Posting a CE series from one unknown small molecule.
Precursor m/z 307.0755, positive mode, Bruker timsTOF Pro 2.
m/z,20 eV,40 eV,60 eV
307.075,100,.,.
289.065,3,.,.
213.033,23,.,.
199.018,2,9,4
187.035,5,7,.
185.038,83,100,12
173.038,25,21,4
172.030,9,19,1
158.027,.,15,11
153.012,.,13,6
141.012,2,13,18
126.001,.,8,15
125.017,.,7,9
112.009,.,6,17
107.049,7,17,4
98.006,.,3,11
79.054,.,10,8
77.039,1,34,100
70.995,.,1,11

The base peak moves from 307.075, C14H15N2O4S+, at the lowest energy to 77.039, C6H5+, at the highest.
Adduct	[M+H]+
Formula	C14H14N2O4S
Name	methyl 4-methyl-2-(2-phenoxyacetamido)-1,3-thiazole-5-carboxylate
Smiles	COC(=O)c1sc(NC(=O)COc2ccccc2)nc1C
